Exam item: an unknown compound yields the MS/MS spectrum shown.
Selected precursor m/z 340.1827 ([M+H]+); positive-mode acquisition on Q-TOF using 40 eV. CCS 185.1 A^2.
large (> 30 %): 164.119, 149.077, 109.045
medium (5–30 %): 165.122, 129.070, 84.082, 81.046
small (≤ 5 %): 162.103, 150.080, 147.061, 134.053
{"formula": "C20H22FN3O", "smiles": "c1cc(F)ccc1C1CC(C(=O)N2CCCCC2c2ncccn2)C1"}
